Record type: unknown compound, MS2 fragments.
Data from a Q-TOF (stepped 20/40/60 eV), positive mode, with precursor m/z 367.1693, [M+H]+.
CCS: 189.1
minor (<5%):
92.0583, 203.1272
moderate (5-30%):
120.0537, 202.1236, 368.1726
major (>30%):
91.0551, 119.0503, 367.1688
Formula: C18H26N2O4S
Smiles: Cc1ccc(C(=O)N2CCC(NS(=O)(=O)CC3CCCO3)CC2)cc1
